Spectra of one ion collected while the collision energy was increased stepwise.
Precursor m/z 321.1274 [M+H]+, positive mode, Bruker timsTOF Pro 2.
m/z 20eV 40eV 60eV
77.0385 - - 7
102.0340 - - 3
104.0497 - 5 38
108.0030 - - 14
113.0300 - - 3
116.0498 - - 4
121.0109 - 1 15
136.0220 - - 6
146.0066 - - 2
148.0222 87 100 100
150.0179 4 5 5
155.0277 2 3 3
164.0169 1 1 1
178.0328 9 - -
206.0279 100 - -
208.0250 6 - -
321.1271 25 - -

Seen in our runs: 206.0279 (C10H8NO2S+) tops the low-energy scan, 148.0222 (C8H6NS+) tops the high-energy scan.
1. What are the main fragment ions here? 206.0279 C10H8NO2S+; 148.0222 C8H6NS+; 104.0497 C7H6N+
2. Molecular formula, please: C16H20N2O3S
3. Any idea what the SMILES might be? CC1CN(C(=O)COCc2nc3ccccc3s2)CC(C)O1
4. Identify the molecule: 2-[(1,3-benzothiazol-2-yl)methoxy]-1-(2,6-dimethylmorpholin-4-yl)ethan-1-one
